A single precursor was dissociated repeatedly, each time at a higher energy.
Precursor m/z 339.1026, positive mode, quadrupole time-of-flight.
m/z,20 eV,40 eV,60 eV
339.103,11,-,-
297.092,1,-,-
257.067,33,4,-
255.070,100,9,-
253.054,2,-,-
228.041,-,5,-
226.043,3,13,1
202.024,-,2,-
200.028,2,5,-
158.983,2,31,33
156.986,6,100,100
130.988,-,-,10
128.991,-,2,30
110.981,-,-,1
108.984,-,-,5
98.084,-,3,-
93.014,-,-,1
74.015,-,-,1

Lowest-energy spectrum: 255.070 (C12H13ClFN2O+) on top. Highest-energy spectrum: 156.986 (C7H3ClFO+) on top.
{"adduct": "[M+H]+", "fragments": "255.070 C12H13ClFN2O+, 226.043 C11H10ClFNO+, 156.986 C7H3ClFO+, 128.991 C6H3ClF+", "formula": "C15H16ClFN4O2", "smiles": "Cc1nc(CN2CCN(C(=O)c3c(F)cccc3Cl)CC2)no1", "name": "1-(2-chloro-6-fluorobenzoyl)-4-[(5-methyl-1,2,4-oxadiazol-3-yl)methyl]piperazine"}
